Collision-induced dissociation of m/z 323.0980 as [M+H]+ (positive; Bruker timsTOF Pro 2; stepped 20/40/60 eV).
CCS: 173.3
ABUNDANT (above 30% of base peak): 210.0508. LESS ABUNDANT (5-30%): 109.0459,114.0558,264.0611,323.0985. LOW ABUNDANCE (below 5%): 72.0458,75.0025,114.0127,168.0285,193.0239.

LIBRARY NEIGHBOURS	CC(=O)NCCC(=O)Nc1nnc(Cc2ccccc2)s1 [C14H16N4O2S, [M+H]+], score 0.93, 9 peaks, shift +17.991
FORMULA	C14H15FN4O2S
RDBE	9
SMILES	CC(=O)NCCC(=O)Nc1nnc(Cc2ccccc2F)s1
